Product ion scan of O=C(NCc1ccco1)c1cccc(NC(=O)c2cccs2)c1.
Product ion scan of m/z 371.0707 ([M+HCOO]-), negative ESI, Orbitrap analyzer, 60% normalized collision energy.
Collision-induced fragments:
peaks <- data.frame(MZ = c(41.998, 44.998, 56.980, 82.996, 92.051, 118.030, 161.036, 241.062),
  rel_int = c(342, 33, 20, 999, 225, 69, 192, 278))
